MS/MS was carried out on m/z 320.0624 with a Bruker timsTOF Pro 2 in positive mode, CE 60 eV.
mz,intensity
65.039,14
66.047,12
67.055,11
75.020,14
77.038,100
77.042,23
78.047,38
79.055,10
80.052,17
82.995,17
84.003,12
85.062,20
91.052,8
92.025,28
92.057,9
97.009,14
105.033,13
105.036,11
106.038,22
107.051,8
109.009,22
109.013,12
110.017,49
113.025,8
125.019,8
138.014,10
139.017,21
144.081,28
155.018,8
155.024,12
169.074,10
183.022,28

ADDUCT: [M+H]+
FORMULA: C12H17NO5S2
GROUPS: sulfonamide; benzene ring
SMILES: CS(=O)(=O)c1ccc(S(=O)(=O)NCC2CCCO2)cc1
NAME: 4-methanesulfonyl-N-[(oxolan-2-yl)methyl]benzene-1-sulfonamide
